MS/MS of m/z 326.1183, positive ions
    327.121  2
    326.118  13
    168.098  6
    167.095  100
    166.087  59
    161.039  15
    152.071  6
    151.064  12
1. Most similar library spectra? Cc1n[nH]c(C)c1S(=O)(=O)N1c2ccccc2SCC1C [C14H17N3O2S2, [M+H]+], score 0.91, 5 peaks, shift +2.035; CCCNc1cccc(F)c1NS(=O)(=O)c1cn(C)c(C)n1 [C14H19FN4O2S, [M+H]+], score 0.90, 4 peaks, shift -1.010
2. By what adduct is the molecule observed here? [M+H]+
3. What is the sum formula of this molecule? C14H19N3O4S
4. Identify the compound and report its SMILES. COc1ccc(N(C)S(=O)(=O)c2c(C)n[nH]c2C)c(OC)c1
5. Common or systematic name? N-(2,4-dimethoxyphenyl)-N,3,5-trimethyl-1H-pyrazole-4-sulfonamide
6. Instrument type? Bruker timsTOF Pro 2
7. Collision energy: 20 eV
8. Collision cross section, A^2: 171.9
